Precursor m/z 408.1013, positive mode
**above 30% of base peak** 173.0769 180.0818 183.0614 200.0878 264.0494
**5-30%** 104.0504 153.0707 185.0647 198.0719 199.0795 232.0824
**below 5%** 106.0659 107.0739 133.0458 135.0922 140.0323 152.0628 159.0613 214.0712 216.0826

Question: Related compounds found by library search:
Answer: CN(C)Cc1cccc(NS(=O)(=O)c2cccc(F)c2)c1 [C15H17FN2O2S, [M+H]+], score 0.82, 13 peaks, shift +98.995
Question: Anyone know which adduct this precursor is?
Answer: [M+NH4]+
Question: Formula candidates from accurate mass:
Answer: C13H10N8O7 (+0.6 ppm), C16H14F4N2O3S (+3.5 ppm), C13H16ClF5N4S (-7.6 ppm); 208 CHNOPSFCl formulas within 10 ppm
Question: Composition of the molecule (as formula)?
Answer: C16H14F4N2O3S
Question: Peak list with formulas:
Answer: 264.0494 C13H11FNO2S+; 200.0878 C10H12F2NO+; 183.0614 C10H9F2O+; 180.0818 C10H11FNO+; 104.0504 C4H7FNO+
Question: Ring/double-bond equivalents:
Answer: 9
Question: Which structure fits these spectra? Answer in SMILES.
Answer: CN(Cc1cccc(NS(=O)(=O)c2ccccc2F)c1)C(=O)C(F)(F)F
Question: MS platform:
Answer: Bruker timsTOF Pro 2
Question: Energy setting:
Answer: 40 eV
Question: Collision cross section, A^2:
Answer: 182.3
